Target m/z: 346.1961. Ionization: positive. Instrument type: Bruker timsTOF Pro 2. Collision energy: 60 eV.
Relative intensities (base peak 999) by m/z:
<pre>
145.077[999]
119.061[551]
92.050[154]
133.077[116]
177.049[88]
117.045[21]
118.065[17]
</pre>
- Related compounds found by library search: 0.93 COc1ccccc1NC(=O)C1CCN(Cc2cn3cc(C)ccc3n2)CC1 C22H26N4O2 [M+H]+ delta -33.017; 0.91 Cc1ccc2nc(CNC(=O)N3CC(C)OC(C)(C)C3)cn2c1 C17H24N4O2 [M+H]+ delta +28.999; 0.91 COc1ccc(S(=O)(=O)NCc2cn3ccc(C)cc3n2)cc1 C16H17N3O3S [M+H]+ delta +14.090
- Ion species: [M+H]+
- Neutral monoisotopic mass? 345.1875
- Candidate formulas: C18H32ClNOS (-1.4 ppm), C19H27N3OS (+3.9 ppm), C16H25F2N3O3 (+7.0 ppm), C20H28NO2P (+8.9 ppm), C11H26ClF2N7O (+9.5 ppm); 35 CHNOPSFCl formulas within 10 ppm
- Proposed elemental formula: C19H27N3OS
- What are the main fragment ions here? 145.077 C9H9N2+; 119.061 C7H7N2+; 92.050 C6H6N+
- Name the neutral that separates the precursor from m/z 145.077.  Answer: C10H19NOS
- What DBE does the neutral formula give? 8
- 2D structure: N(C(=O)CSCc1cn2cc(C)ccc2n1)C1CCC(C)(C)CC1
